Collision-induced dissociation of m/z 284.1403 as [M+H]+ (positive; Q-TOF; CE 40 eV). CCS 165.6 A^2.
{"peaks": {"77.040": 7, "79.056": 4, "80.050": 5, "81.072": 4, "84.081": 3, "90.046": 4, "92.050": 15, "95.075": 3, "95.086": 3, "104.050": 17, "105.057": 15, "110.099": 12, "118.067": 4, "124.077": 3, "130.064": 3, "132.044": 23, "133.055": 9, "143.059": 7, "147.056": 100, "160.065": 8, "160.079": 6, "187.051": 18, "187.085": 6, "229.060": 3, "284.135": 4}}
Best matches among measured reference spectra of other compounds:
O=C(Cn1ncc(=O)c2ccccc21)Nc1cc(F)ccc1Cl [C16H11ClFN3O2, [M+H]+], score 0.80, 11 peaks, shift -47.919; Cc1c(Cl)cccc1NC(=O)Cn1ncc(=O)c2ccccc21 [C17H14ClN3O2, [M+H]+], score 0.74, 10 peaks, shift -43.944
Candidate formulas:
C16H17N3O2 (+3.3 ppm), C11H17F4N3O (+7.9 ppm), C13H21N3O2S (-8.6 ppm), C11H15F2N7 (-9.5 ppm); 20 CHNOPSFCl formulas within 10 ppm
From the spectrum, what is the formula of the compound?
C16H17N3O2
Diagnostic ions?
77.040 = phenyl
Present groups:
amide; benzene ring
SMILES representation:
C=CCN(CC=C)C(=O)Cn1ncc(=O)c2ccccc21
